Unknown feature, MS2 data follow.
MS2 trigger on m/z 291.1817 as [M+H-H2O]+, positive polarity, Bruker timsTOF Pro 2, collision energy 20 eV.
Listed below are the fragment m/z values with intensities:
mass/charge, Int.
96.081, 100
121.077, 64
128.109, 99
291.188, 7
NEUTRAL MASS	308.1848
PRECURSOR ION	C15H23N4O2+
FRAGMENTS	121.077 C7H9N2+, 96.081 C6H10N+
FORMULA	C15H24N4O3
RDBE	6
GROUPS	alcohol, methoxy, urea, piperidine, pyrazole
SMILES	COCC1(O)CCN(C(=O)NC2CCc3cn[nH]c3C2)CC1
NAME	4-hydroxy-4-(methoxymethyl)-N-(4,5,6,7-tetrahydro-1H-indazol-6-yl)piperidine-1-carboxamide
